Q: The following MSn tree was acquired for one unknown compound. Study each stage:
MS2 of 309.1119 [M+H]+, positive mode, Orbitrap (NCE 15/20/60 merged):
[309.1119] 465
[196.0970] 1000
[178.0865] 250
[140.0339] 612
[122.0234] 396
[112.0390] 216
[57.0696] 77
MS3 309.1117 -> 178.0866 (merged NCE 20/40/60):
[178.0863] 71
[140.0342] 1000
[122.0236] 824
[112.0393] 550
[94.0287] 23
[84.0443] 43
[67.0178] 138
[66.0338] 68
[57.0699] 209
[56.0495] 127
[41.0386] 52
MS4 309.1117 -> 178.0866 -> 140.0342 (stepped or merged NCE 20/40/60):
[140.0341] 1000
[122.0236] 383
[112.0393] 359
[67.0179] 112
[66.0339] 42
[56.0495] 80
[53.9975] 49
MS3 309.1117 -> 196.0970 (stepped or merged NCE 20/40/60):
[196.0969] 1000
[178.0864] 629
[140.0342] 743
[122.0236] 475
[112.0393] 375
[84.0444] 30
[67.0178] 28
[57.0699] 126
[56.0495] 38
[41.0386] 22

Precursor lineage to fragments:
C14H18ClN4O2+ -(C4H6ClN3)-> C10H12NO2+
Formula	C14H17ClN4O2
Smiles	Cc1[nH]nc(NC(=O)c2cccn(CC(C)C)c2=O)c1Cl
